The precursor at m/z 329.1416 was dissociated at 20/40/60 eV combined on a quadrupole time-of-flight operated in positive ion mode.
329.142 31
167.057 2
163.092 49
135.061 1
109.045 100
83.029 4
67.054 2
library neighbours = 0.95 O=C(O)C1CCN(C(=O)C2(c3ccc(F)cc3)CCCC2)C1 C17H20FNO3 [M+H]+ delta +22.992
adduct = [M+H]+
neutral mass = 328.1336
candidate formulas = C17H17FN4O2 (+2.3 ppm), C11H19F3N4O4 (-4.6 ppm), C12H18ClFN8 (+5.0 ppm); 52 CHNOPSFCl formulas within 10 ppm
formula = C17H17FN4O2
precursor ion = C17H18FN4O2+
smiles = Cc1nc(Cc2noc(C3(c4ccc(F)cc4)CCCC3)n2)no1
